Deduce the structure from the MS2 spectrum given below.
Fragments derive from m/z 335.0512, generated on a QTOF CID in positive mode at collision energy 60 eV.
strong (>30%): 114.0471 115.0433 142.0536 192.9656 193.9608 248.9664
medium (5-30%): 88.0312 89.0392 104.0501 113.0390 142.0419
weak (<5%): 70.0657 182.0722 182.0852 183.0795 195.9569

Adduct [M+H]+ -> M = 335.0512 - 1.0073 = 334.0439 Da
Elemental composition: C14H15BrN4O, +3.0 ppm, RDBE 9.
So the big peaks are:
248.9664 C10H6BrN2O+, loss of C4H10N2
142.0536 C9H6N2+, loss of C5H10BrN2O
Spectrum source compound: NC1CCN(C(=O)c2[nH]nc(-c3ccccc3)c2Br)C1, C14H15BrN4O.
